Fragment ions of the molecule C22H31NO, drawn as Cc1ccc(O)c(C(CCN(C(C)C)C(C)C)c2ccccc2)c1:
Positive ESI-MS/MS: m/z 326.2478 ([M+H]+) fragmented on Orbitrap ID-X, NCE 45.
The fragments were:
326.2489 10 C22H32NO+
284.2018 29 C19H26NO+
197.0961 78 C14H13O+
182.0728 7 C13H10O+
147.0803 100 C10H11O+
121.0645 93 C8H9O+
119.0853 27 C9H11+
117.0696 24 C9H9+
102.1273 7 C6H16N+
91.0539 19 C7H7+
72.0804 59 C4H10N+
60.0805 17 C3H10N+
